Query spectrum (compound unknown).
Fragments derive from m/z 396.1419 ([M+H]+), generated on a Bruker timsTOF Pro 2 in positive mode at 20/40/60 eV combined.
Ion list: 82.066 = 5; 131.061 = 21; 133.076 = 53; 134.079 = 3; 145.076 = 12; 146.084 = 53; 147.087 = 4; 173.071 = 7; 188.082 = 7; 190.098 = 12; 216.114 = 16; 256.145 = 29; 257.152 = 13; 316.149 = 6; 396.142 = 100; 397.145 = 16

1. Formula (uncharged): C18H25N3O3S2
2. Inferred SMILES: CCSC1CCC(NC(=O)Cn2c(CS(C)(=O)=O)nc3ccccc32)C1
